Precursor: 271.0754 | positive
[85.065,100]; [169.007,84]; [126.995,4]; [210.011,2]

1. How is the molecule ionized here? [M+H]+
2. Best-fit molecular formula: C11H14N2O4S
3. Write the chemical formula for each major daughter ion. 169.007 C6H5N2O2S+, 126.995 C4H3N2OS+, 85.065 C5H9O+
4. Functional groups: ester, amide, methoxy, thiazole
5. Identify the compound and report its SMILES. COC1CC(OC(=O)c2csc(NC(C)=O)n2)C1
6. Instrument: Bruker timsTOF Pro 2
7. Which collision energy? 20 eV
8. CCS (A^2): 161.3
